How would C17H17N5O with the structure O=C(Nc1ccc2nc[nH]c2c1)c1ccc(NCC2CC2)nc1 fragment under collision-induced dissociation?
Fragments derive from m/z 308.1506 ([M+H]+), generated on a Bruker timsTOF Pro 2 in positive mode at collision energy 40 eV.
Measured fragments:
strong (>30%): 121.041 [C6H5N2O+] 254.104 [C13H12N5O+] 266.104 [C14H12N5O+]
medium (5-30%): 133.040 [C7H5N2O+] 133.065 134.071 [C7H8N3+] 135.055 [C7H7N2O+] 147.056 [C8H7N2O+] 160.051 [C8H6N3O+] 172.051 175.087 [C10H11N2O+] 219.067 [C13H7N4+] 237.078 [C13H9N4O+] 278.104 [C15H12N5O+] 308.151 [C17H18N5O+]
weak (<5%): 78.035 [C5H4N+] 93.046 [C5H5N2+] 107.061 [C6H7N2+] 132.056 [C7H6N3+] 146.073 [C8H8N3+]
